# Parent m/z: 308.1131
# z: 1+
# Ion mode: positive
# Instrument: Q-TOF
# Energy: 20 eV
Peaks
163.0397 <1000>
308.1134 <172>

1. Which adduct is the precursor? [M+H]+
2. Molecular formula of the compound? C15H17NO6
3. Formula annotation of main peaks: 163.0397 C9H7O3+
4. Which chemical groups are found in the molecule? carboxylic acid, amide, benzene ring, morpholine
5. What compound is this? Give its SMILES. O1CCOc2c1cccc2C(=O)N1CCOC(CC(=O)O)C1
